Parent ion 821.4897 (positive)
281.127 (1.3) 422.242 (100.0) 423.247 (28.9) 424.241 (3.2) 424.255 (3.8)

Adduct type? [2M+Na]+. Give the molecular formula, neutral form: C23H33N3O3. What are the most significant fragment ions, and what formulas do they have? 422.242 C23H33N3NaO3+. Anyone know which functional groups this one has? amide; methoxy; urea; benzene ring; piperidine. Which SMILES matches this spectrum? COCC1(C2CC2)CN(C(=O)NC2CCN(C(=O)CCc3ccccc3)CC2)C1. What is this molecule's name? 3-cyclopropyl-3-(methoxymethyl)-N-[1-(3-phenylpropanoyl)piperidin-4-yl]azetidine-1-carboxamide. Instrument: Bruker timsTOF Pro 2. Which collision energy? stepped 20/40/60 eV. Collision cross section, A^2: 285.0.
